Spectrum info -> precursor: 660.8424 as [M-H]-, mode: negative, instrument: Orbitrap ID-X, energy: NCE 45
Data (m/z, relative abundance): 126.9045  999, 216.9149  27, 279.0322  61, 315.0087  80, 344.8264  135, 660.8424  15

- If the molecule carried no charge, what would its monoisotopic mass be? 661.8522
- Formula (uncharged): C22H14Cl2I2N2O2
- Fragment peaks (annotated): 344.8264 C6H3I2O-, 315.0087 C16H9Cl2N2O-, 279.0322 C16H8ClN2O-, 126.9045 I-
- Fragment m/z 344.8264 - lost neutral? C16H10Cl2N2O
- Identified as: Closantel
- Please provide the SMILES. Cc1cc(C(C#N)c2ccc(Cl)cc2)c(Cl)cc1NC(=O)c1cc(I)cc(I)c1O
